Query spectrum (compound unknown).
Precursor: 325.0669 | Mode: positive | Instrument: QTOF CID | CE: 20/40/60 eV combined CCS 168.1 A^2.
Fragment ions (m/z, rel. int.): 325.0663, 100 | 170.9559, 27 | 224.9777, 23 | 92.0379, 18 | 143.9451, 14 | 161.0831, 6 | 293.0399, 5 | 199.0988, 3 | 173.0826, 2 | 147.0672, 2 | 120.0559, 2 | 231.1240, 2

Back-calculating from [M+H]+, 325.0669 - 1.0073 yields a neutral mass of 324.0596 Da.
The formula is C13H17BrN4O (+3.2 ppm, RDBE 7).
Observed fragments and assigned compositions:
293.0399 C12H14BrN4+, loss of methanol (CH4O)
224.9777 C7H6BrN4+, loss of C6H12O
161.0831 C8H9N4+, loss of C5H9BrO
Give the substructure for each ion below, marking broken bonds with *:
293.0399 *C1(C)CCN(c2nnc3ccc(Br)cn23)CC1
Confirmed: COC1(C)CCN(c2nnc3ccc(Br)cn23)CC1 (C13H17BrN4O).
